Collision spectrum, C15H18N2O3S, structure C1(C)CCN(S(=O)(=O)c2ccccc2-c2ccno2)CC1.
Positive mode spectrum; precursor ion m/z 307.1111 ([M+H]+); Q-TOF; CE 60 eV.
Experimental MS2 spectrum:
m/z 98.097, y 1.000
m/z 84.081, y 0.253
m/z 89.039, y 0.238
m/z 116.050, y 0.066
m/z 77.039, y 0.028
m/z 97.012, y 0.026
m/z 109.012, y 0.022
